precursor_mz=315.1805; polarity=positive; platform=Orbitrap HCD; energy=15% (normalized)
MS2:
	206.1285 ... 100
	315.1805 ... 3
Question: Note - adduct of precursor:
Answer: [M+H]+
Question: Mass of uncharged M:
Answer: 314.1743
Question: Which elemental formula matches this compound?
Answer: C17H22N4O2
Question: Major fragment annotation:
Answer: 206.1285 C11H16N3O+
Question: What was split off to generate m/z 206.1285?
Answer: C6H7NO
Question: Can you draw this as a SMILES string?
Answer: Cc1cccnc1OCC1CCN(c2cc(=O)n(C)cn2)CC1
